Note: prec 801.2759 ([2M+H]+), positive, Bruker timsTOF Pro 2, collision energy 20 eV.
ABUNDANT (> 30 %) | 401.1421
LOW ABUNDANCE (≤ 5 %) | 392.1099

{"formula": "C20H18F2N4O3", "precursor_ion": "C40H37F4N8O6+", "fragments": "401.1421 C20H19F2N4O3+"}
